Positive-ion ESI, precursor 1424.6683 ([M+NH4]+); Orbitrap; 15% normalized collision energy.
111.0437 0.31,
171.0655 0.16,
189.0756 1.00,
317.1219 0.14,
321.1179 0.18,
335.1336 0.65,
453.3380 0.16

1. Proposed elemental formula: C66H102O32
2. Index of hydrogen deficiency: 16
3. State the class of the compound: Terpene glycosides
4. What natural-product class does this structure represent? Terpenoids; Triterpenoids; Oleanane triterpenoids
5. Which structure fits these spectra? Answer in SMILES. CC(=O)OC1C(C)OC(OC(=O)C23CCC(C)(C)CC2C2=CCC4C5(C)CCC(OC6OC(C(=O)O)C(O)C(O)C6OC6OC(CO)C(O)C(O)C6O)C(C)(C=O)C5CCC4(C)C2(C)CC3)C(OC2OC(C)C(OC3OCC(O)C(O)C3O)C(O)C2O)C1OC1OC(CO)C(O)C1O
6. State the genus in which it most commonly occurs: Gypsophila
